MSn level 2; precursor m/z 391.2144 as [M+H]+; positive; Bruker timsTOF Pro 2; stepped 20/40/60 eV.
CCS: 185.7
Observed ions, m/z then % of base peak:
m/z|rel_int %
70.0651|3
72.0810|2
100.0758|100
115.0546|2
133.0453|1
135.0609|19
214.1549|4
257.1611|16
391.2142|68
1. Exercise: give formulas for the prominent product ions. 257.1611 C11H21N4O3+, 214.1549 C10H20N3O2+, 135.0609 C9H8F+, 100.0758 C5H10NO+, 70.0651 C4H8N+
2. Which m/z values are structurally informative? 100.0758 = methylene-morpholinium
3. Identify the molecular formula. C20H27FN4O3
4. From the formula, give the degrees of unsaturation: 9
5. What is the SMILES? Fc1cccc2c1CCC2NC(=O)N1CCN(C(=O)CN2CCOCC2)CC1
